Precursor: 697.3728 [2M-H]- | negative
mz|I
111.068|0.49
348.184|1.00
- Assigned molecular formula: C20H23N5O
- Main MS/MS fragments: 348.184 C20H22N5O-; 111.068 C4H7N4-
- Write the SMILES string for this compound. Cc1cccc(C(NC(=O)NCc2nc(C)n[nH]2)c2cccc(C)c2)c1
- Which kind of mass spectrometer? Bruker timsTOF Pro 2
- CE: stepped 20/40/60 eV
- CCS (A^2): 265.8
